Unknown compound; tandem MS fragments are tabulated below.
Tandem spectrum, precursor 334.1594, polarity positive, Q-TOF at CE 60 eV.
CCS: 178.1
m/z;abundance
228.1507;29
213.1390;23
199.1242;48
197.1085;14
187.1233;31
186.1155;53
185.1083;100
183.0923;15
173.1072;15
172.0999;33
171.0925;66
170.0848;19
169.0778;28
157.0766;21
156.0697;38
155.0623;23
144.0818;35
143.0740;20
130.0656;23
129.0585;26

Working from [M+H]+: M = 334.1594 - 1.0073 = 333.1521 Da.
Of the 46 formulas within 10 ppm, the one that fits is C17H23N3O2S (+3.1 ppm, RDBE 8).
Proposed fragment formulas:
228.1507 C14H18N3+, loss of C3H6O2S
199.1242 C13H15N2+, loss of C4H9NO2S
187.1233 C12H15N2+, loss of C5H9NO2S
186.1155 C12H14N2+, loss of C5H10NO2S
185.1083 C12H13N2+, loss of C5H11NO2S
172.0999 C11H12N2+, loss of C6H12NO2S
171.0925 C11H11N2+, loss of C6H13NO2S
156.0697 C10H8N2+, loss of C7H16NO2S
129.0585 C9H7N+, loss of C8H17N2O2S
Substructure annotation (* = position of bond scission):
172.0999 *c1cc(N(C)C)c2ccccc2n1
171.0925 *c1cc(N(C)C)c2ccccc2n1
129.0585 *c1cc(*)c2ccccc2n1
Structure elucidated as CC(CS(C)=O)N(C)C(=O)c1cc(N(C)C)c2ccccc2n1; its formula is C17H23N3O2S.
